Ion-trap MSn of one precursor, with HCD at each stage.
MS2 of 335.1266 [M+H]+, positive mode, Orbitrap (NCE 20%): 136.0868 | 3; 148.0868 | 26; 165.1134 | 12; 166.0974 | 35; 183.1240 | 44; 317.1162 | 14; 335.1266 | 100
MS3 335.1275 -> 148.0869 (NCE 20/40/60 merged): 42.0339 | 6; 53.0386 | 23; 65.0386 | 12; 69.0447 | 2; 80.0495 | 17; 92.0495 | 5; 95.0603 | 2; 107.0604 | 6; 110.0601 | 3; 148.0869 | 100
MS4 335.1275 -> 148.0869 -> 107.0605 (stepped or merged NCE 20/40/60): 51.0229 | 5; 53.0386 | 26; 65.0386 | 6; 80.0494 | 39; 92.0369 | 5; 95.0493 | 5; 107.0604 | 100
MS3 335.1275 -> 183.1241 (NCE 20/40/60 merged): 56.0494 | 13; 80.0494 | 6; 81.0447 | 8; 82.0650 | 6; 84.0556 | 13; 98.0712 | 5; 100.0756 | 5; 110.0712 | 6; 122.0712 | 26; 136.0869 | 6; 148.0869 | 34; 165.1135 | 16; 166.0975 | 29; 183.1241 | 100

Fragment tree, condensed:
C16H20ClN4O2+ -(C8H10ClNO2)-> C8H10N3+ -(C2H3N)-> C6H7N2+
C16H20ClN4O2+ -(C8H5ClO)-> C8H15N4O+
Determine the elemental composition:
C16H19ClN4O2
Structure, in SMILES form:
Cc1nc(C2CCC(CNC(=O)Cc3ccccc3Cl)O2)n[nH]1
